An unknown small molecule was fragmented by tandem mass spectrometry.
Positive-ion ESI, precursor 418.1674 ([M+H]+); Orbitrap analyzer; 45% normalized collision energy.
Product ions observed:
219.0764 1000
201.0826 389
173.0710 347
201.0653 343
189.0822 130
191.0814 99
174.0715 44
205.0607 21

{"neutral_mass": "417.1601", "precursor_ion": "C23H21FN5O2+", "fragments": "201.0826 C12H10FN2+, 201.0653 C11H9N2O2+, 189.0822 C11H10FN2+, 174.0715 C11H9FN+, 173.0710 C10H9N2O+", "formula": "C23H20FN5O2", "rdbe": "16", "groups": "amide, benzene ring, imidazole, aryl fluoride", "smiles": "Cc1c[nH]c(=O)n1-c1cccc(C(=O)N2CCc3c(ncn3-c3ccc(F)cc3)C2)c1"}
